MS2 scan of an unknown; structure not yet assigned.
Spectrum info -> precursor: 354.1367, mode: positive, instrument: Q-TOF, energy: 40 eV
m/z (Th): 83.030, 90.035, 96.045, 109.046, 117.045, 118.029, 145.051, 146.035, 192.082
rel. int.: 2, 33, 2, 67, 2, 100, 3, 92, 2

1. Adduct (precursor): [M+H]+
2. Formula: C18H16FN5O2
3. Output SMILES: O=C(NC1CCN(Cc2ccc(F)cc2)C1=O)c1ccc2[nH]nnc2c1
4. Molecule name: N-{1-[(4-fluorophenyl)methyl]-2-oxopyrrolidin-3-yl}-1H-1,2,3-benzotriazole-5-carboxamide
